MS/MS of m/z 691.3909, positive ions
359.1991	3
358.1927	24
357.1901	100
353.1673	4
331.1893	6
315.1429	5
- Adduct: [2M+Na]+
- Molecular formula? C17H26N4O3
- Peak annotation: 357.1901 C17H26N4NaO3+; 315.1429 C14H20N4NaO3+
- Best-matching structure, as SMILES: N1(C(=O)NCc2cccnc2OC(C)C)CCCN(C(C)=O)CC1
- Instrument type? Bruker timsTOF Pro 2
- Which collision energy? 40 eV
- Collision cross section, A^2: 255.4
